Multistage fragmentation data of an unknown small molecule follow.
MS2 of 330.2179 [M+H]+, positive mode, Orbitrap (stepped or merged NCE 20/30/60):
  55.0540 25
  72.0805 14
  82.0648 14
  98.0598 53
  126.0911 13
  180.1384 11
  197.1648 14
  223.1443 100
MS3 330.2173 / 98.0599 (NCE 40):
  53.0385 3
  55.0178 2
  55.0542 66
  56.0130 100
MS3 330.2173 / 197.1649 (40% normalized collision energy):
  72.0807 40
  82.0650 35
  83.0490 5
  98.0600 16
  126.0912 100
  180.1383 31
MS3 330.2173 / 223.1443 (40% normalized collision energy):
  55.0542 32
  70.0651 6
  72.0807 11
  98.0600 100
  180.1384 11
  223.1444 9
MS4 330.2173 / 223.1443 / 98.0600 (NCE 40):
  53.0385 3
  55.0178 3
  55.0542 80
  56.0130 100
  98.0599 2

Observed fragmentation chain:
C19H28N3O2+, minus C14H20N2O gives C5H8NO+
C19H28N3O2+, minus C8H7NO gives C11H21N2O+
C19H28N3O2+, minus C7H9N gives C12H19N2O2+, minus C7H11NO gives C5H8NO+
Question: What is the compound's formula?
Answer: C19H27N3O2
Question: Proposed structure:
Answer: O=C(CC1CCN(C(=O)NCc2ccccc2)CC1)N1CCCC1
